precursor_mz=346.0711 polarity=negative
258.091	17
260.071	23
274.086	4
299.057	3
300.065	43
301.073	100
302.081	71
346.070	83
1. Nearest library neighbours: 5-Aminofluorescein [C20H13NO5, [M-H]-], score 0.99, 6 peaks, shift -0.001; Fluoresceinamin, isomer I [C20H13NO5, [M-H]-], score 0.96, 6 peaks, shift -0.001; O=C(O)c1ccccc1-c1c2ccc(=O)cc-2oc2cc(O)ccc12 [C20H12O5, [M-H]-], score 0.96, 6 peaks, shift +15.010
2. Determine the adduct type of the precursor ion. [M-H]-
3. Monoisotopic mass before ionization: 347.0794
4. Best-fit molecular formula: C20H13NO5
5. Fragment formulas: 302.081 C19H12NO3-; 301.073 C19H11NO3-; 300.065 C19H10NO3-; 274.086 C18H12NO2-; 258.091 C18H12NO-
6. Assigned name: 6-Aminofluorescein
7. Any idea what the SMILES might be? Nc1ccc2c(c1)C1(OC2=O)c2ccc(O)cc2Oc2cc(O)ccc21
8. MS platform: Orbitrap ID-X, MSn scans merged into one pseudo-MS2
9. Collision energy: NCE 20/30/40/60 merged
